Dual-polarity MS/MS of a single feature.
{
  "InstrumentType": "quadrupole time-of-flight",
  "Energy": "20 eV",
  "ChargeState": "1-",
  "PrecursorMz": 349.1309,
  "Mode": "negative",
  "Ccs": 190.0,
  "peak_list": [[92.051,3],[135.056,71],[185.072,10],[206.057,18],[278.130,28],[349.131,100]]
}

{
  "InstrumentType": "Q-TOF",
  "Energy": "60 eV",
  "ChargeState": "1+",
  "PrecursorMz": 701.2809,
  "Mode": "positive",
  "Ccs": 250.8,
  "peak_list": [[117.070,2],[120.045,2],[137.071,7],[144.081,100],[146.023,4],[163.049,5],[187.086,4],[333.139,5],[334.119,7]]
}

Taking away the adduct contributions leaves 350.1382 from 349.1309 as [M-H]-; 350.1368 from 701.2809 as [2M+H]+.
So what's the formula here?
C19H18N4O3
Assigned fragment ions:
from the [2M+H]+ precursor, 334.119 C19H16N3O3+, 163.049 C8H7N2O2+, 146.023 C8H4NO2+, 144.081 C10H10N+, 137.071 C7H9N2O+
Tentative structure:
NC(=O)c1ccc(NC(=O)C(=O)NCCc2c[nH]c3ccccc23)cc1
Annotated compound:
N'-(4-carbamoylphenyl)-N-[2-(1H-indol-3-yl)ethyl]ethanediamide
